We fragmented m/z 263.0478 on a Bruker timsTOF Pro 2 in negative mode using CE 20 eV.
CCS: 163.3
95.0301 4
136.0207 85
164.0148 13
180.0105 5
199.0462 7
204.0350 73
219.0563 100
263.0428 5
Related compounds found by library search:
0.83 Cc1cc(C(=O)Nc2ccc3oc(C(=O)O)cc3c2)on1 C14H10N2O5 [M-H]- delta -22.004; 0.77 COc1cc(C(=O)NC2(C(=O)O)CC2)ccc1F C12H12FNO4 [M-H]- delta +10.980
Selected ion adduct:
[M-H]-
From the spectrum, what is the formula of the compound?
C12H9FN2O4
Elemental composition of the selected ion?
C12H8FN2O4-
Determine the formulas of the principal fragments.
204.0350 C10H5FN2O2-; 180.0105 C8H3FNO3-; 164.0148 C8H3FNO2-; 136.0207 C7H3FNO-; 95.0301 C6H4F-
Q: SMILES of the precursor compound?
Cc1cc(C(=O)Nc2ccc(F)c(C(=O)O)c2)on1
Assigned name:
2-fluoro-5-(3-methyl-1,2-oxazole-5-amido)benzoic acid
